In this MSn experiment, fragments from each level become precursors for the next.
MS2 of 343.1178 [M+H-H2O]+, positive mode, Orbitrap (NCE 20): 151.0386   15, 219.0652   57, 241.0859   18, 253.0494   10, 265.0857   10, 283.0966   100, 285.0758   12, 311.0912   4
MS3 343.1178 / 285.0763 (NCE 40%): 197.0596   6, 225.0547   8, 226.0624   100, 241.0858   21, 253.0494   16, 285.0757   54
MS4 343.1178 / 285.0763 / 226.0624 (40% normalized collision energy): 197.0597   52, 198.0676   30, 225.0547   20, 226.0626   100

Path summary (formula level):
C19H19O6+, minus C3H6O gives C16H13O5+, minus C2H3O2 gives C14H10O3+
Write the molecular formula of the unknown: C19H20O7
Chemical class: Organoheterocyclic compounds > Benzofurans
SMILES: C12(Oc3cc(C)cc(O)c3C1=O)C(O)C=CC(CC(C)=O)C2C(=O)OC
